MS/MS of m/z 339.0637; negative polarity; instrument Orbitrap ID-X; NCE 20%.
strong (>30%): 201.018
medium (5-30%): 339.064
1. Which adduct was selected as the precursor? [M+Cl]-
2. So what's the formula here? C16H16O6
3. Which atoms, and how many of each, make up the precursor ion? C16H16ClO6-
4. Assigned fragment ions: 201.018 C11H5O4-
5. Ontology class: Phenylpropanoids and polyketides > Coumarins and derivatives
6. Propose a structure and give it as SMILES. CC(C)(O)C(O)COc1c2ccoc2cc2oc(=O)ccc12
7. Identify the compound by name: Oxypeucedanin
8. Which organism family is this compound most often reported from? Apiaceae
